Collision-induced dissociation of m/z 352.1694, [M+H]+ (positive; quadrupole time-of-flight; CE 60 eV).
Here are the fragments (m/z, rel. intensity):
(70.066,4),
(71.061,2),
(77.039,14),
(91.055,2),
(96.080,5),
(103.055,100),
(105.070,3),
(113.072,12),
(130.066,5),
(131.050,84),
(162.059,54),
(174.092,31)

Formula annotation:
C17H25N3O3S
What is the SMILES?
O=C1CC(c2ccccc2)N(CCN2CCS(=O)(=O)CC2)CCN1
